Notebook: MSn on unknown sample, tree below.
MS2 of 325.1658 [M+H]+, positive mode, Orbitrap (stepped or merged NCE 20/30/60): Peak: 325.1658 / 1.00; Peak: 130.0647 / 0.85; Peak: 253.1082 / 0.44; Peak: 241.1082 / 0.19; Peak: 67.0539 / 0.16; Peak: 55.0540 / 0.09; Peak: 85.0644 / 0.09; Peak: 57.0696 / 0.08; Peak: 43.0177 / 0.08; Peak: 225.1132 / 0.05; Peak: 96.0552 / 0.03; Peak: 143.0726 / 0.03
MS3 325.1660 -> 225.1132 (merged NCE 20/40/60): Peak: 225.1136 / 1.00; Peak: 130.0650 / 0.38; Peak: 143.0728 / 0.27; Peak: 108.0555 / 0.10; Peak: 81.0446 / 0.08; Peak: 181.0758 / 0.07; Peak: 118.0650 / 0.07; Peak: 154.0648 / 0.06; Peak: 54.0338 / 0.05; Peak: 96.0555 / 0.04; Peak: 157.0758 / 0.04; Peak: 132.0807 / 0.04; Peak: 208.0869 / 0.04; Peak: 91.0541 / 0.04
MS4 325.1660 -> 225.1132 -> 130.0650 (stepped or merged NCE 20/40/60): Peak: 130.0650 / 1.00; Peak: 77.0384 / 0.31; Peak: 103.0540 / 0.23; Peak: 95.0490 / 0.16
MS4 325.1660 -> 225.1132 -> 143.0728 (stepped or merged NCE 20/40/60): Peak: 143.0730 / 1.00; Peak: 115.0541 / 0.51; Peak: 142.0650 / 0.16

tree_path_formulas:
C18H21N4O2+ -(C5H8O2)-> C13H13N4+ -(C4H5N3)-> C9H8N+
FORMULA	C18H20N4O2
SMILES	O=C(Cn1ccc2ccccc21)Nc1cnn(C2CCOCC2)c1
